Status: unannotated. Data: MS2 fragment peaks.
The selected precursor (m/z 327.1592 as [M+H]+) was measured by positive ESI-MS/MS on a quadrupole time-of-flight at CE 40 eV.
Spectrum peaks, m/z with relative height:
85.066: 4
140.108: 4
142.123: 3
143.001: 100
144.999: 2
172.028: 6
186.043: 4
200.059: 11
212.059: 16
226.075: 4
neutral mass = 326.1510
precursor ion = C15H24ClN4O2+
fragments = 212.059 C9H11ClN3O+; 200.059 C8H11ClN3O+; 143.001 C5H4ClN2O+
formula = C15H23ClN4O2
rdbe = 6
groups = amide, tertiary amine, pyrazole, aryl chloride
smiles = Cn1ncc(Cl)c1C(=O)N1CCCN(CC2CCCO2)CC1
